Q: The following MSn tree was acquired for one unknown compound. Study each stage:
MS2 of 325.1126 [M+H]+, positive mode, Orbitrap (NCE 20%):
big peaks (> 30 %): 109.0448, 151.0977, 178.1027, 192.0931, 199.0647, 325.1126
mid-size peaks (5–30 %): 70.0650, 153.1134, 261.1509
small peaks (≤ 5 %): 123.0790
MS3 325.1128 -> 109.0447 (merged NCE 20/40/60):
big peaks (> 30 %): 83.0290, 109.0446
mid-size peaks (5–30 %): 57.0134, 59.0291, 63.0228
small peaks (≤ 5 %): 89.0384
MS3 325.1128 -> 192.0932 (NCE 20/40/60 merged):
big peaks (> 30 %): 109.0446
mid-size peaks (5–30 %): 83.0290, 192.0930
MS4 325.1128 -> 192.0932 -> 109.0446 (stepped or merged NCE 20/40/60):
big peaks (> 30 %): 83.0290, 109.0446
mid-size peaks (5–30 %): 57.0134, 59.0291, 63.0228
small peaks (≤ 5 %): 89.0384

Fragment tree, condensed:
C14H18FN4O2S+ -(C7H12N4O2S)-> C7H6F+
FORMULA	C14H17FN4O2S
SMILES	Cc1nc(C2CCCN2S(=O)(=O)Cc2cccc(F)c2)n[nH]1
NAME	3-{1-[(3-FLUOROPHENYL)METHANESULFONYL]PYRROLIDIN-2-YL}-5-METHYL-4H-1,2,4-TRIAZOLE
